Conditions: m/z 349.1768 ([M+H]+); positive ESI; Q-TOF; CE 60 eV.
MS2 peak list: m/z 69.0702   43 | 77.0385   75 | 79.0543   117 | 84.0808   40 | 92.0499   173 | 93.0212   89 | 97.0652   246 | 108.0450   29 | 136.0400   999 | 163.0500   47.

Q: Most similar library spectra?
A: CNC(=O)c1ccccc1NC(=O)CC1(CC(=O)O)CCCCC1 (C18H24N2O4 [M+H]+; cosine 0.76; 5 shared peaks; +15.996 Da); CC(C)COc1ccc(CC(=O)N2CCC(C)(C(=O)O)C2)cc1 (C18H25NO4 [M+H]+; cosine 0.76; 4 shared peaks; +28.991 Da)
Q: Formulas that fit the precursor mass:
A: C15H25FN2O6 (-0.4 ppm), C18H24N2O5 (+2.9 ppm), C11H21FN8O4 (+7.3 ppm); 51 CHNOPSFCl formulas within 10 ppm
Q: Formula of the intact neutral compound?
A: C18H24N2O5
Q: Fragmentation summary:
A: 136.0400 C7H6NO2+, 97.0652 C6H9O+, 92.0499 C6H6N+
Q: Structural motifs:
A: ester, amide, methoxy, pyridine, morpholine
Q: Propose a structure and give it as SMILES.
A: COC(=O)c1ccc(C(=O)N2CC(C)(C)OC3(CCCOC3)C2)nc1
